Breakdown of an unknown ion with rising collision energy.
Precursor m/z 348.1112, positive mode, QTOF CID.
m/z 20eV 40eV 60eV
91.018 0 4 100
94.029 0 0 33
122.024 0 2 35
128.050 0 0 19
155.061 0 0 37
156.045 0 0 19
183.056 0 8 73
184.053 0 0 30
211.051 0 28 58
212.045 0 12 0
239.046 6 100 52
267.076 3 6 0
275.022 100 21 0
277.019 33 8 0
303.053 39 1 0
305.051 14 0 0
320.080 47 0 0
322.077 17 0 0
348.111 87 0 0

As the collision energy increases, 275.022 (C13H8ClN2O3+) gives way to 91.018 (C6H3O+) as the dominant ion.
Ion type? [M+H]+. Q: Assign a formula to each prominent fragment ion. 320.080 C15H15ClN3O3+; 303.053 C15H12ClN2O3+; 275.022 C13H8ClN2O3+; 239.046 C13H7N2O3+; 211.051 C12H7N2O2+; 184.053 C9H11ClNO+; 128.050 C9H6N+; 122.024 C6H4NO2+. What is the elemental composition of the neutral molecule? C17H18ClN3O3. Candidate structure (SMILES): c1(OCC)cc(C(=O)Nc2cc(C(=O)N(C)C)ccc2Cl)ccn1.
